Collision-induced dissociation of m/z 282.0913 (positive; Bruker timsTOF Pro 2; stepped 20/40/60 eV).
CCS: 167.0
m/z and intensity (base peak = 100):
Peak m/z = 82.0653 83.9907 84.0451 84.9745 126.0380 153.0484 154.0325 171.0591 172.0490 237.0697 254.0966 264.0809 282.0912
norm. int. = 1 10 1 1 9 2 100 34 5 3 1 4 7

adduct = [M+H]+
formula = C12H15N3O3S
groups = amide; imide; thiazole
name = N-(2,6-dioxopiperidin-3-yl)-2-(propan-2-yl)-1,3-thiazole-4-carboxamide
smiles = O=C1NC(=O)CCC1NC(=O)c1csc(C(C)C)n1
